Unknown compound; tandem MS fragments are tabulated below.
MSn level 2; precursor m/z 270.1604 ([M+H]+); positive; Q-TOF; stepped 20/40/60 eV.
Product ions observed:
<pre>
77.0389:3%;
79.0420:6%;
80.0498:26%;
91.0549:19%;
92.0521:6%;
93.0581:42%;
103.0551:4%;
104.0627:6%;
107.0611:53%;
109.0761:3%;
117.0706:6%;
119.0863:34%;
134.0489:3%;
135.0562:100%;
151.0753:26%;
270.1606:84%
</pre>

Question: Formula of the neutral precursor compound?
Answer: C16H19N3O
Question: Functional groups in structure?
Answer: urea, benzene ring, pyridine
Question: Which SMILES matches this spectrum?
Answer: c1cc(CNC(=O)NCc2ccc(CC)cc2)ccn1
